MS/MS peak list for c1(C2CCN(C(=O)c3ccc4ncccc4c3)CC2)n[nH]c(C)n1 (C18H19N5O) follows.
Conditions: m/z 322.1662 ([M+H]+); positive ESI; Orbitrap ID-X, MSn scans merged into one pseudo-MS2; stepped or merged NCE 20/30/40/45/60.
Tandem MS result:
51.0229 18
75.0228 27
77.0385 23
128.0494 96
129.0446 25
146.0599 26
156.0443 100
322.1659 60
